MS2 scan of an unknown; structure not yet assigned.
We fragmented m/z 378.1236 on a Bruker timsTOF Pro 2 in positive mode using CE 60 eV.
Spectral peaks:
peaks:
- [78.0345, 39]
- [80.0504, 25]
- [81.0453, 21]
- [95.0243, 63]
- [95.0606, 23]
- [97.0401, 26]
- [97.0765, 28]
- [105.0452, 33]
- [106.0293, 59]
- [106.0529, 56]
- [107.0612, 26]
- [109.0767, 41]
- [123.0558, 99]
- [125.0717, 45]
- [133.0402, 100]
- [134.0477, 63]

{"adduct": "[M+H]+", "formula": "C16H19N5O4S", "smiles": "CCn1cc(C2OCCC2NS(=O)(=O)c2cnc3onc(C)c3c2)cn1"}
